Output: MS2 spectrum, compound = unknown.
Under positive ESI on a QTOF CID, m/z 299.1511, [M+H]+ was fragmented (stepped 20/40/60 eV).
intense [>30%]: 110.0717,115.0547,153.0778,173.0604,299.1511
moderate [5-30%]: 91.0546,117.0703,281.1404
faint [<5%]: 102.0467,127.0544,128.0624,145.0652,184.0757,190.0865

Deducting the [M+H]+ adduct from the precursor gives 299.1511 - 1.0073 = 298.1438 Da.
Mass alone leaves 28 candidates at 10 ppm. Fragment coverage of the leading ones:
C13H19FN4O3 -1.0 ppm, 62%
C8H20ClFN8O +1.9 ppm, 61%
C16H18N4O2 +2.8 ppm, 100%
C9H15FN10O +8.0 ppm, 62%
C13H22N4O2S -8.5 ppm, 61%
The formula C16H18N4O2 best accounts for the observed fragments, at +2.8 ppm and RDBE 10.
Main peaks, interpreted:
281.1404 C16H17N4O+, loss of water (H2O)
173.0604 C11H9O2+, loss of C5H10N4
153.0778 C6H9N4O+, loss of C10H10O
128.0624 C10H8+, loss of C6H11N4O2
117.0703 C9H9+, loss of C7H10N4O2
115.0547 C9H7+, loss of C7H12N4O2
110.0717 C5H8N3+, loss of C11H11NO2
It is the C16H18N4O2 compound drawn as Cc1nc(CCNC(=O)c2oc3c(C)cccc3c2C)n[nH]1.
